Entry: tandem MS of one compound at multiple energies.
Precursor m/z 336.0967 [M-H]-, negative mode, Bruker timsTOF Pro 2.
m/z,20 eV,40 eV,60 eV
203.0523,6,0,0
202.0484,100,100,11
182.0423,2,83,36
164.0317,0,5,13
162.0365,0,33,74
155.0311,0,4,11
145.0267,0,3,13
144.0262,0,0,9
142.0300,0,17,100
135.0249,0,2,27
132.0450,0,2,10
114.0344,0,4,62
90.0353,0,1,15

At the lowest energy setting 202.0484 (C9H7F3NO-) is the base peak; at the highest, 142.0300 (C9H4NO-) is.
{"fragments": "202.0484 C9H7F3NO-; 182.0423 C9H6F2NO-; 164.0317 C9H4F2N-; 162.0365 C9H5FNO-; 155.0311 C8H5F2O-; 145.0267 C7H4F3-; 142.0300 C9H4NO-; 135.0249 C8H4FO-", "formula": "C16H14F3N3O2", "smiles": "CC(C(=O)N1CCOc2ccc(C(F)(F)F)cc21)c1cncnc1"}
